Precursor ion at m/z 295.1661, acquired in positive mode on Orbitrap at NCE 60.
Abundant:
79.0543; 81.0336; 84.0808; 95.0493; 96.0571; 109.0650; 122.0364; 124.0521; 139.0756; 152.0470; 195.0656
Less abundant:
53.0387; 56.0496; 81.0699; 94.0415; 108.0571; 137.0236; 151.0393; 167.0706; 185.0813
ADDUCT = [M+H]+
FORMULA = C15H22N2O4
FRAGMENTS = 195.0656 C10H11O4+; 152.0470 C8H8O3+; 139.0756 C8H11O2+; 84.0808 C5H10N+; 81.0336 C5H5O+
DIAGNOSTIC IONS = 84.0808 = tetrahydropyridinium (piperidine type)
CLASS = Phenol ethers / Anisoles
NAME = troxipide
SMILES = COc1cc(C(=O)NC2CCCNC2)cc(OC)c1OC
